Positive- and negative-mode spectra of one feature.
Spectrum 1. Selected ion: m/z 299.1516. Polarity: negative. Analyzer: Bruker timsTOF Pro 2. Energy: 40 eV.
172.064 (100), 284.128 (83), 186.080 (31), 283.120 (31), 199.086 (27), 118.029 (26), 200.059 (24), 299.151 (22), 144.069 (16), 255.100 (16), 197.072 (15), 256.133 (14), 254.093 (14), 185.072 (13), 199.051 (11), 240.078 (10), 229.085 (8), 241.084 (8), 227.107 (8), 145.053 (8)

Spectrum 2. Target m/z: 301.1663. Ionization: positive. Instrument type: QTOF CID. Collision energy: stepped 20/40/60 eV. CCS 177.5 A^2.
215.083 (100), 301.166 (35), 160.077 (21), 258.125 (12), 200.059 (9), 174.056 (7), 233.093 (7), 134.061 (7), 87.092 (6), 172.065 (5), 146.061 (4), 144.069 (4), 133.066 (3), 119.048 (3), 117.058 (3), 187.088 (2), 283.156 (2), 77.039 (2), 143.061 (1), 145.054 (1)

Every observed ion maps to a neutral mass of 300.1589 from 299.1516 as [M-H]-, 300.1590 from 301.1663 as [M+H]+.
1. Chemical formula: C16H20N4O2
2. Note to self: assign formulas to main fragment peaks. from the [M+H]+ precursor, 258.125 C14H16N3O2+, 215.083 C12H11N2O2+, 200.059 C11H8N2O2+, 172.065 C10H8N2O+, 87.092 C4H11N2+
3. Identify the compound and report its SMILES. N1CCN(C(=O)c2nc(-c3cccc(OC)c3)[nH]c2C)CC1
